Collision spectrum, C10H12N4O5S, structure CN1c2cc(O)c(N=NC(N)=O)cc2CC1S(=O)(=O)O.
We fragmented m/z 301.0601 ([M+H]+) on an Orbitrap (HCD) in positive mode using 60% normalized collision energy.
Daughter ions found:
(147.068 999) <C9H9NO+>
(146.060 424) <C9H8NO+>
(132.068 88)
(119.073 72) <C8H9N+>
(118.065 69) <C8H8N+>
(162.055 66)
(106.041 62)
(132.044 59) <C8H6NO+>
(131.060 25)
